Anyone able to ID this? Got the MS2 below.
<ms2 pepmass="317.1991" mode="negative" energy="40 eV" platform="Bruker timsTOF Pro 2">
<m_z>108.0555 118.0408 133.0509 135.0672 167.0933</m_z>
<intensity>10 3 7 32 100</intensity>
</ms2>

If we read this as [M-H]-, the neutral should be 317.1991 + 1.0073 = 318.2064 Da.
How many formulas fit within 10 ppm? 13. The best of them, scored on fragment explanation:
C10H26N10S +0.4 ppm, 93%
C17H26N4O2 +2.5 ppm, 100%
C15H31N2O3P -2.7 ppm, 95%
C10H23FN10O +7.4 ppm, 93%
C12H24F2N8 -8.9 ppm, 93%
Discriminating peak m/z 133.0509: C17H26N4O2 explains as C6H5N4-; C15H31N2O3P has no candidate.
C17H26N4O2 (+2.5 ppm, RDBE 7) gives the best fit to the product ions.
Peak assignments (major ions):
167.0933 C7H11N4O-, loss of C10H14O
135.0672 C6H7N4-, loss of C11H18O2
133.0509 C6H5N4-, loss of C11H20O2
108.0555 C5H6N3-, loss of C12H19NO2
Matched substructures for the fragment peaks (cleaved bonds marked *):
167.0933 *N1CC(OC)CC1c1ncn[nH]1
135.0672 *C1CC(c2ncn[nH]2)N(*)C1
133.0509 *C1CC(c2ncn[nH]2)N(*)C1
Note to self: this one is C(C(=O)N1CC(OC)CC1c1ncn[nH]1)=C1CCC(C)(C)CC1, C17H26N4O2.
